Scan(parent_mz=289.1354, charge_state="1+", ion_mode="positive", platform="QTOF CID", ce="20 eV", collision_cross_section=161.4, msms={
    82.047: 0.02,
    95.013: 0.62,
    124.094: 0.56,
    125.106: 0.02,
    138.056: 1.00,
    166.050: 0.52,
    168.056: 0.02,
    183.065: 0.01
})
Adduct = [M+H]+
Formula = C13H18F2N2O3
Smiles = CCCN(CC(F)F)C(=O)C(C)NC(=O)c1ccoc1
Name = N-(2,2-difluoroethyl)-2-[(furan-3-yl)formamido]-N-propylpropanamide
